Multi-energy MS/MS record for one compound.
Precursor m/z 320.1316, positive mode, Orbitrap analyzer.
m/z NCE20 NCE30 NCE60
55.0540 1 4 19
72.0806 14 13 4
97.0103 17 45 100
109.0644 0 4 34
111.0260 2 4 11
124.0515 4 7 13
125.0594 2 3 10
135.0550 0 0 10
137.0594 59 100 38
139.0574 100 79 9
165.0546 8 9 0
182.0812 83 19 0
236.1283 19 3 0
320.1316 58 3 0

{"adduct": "[M+H]+", "fragments": "236.1283 C13H18NO3+; 182.0812 C9H12NO3+; 139.0574 C8H11S+; 137.0594 C8H9O2+; 124.0515 C7H8O2+; 111.0260 C6H7S+; 109.0644 C7H9O+; 72.0806 C4H10N+", "formula": "C17H21NO3S", "smiles": "N(CC(C)(C)c1ccsc1)C(=O)COc1ccc(OC)cc1"}
